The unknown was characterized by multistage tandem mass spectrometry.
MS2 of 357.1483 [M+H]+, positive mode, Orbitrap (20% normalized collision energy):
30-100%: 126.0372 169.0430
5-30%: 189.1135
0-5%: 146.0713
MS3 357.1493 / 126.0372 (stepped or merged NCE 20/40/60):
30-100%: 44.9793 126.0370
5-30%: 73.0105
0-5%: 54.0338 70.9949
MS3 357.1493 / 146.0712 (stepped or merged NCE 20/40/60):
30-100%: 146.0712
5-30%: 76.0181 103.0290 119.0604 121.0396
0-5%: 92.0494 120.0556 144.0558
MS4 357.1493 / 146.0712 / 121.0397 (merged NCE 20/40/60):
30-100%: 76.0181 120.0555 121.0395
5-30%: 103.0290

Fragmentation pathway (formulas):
C17H21N6OS+, minus C11H13N5O gives C6H8NS+
C17H21N6OS+, minus C9H13N3OS gives C8H8N3+
Formula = C17H20N6OS
Smiles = Cc1csc(C(C)NC(=O)N2CCN(c3ccc(C#N)cn3)CC2)n1
Name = 4-(5-cyanopyridin-2-yl)-N-[1-(4-methyl-1,3-thiazol-2-yl)ethyl]piperazine-1-carboxamide
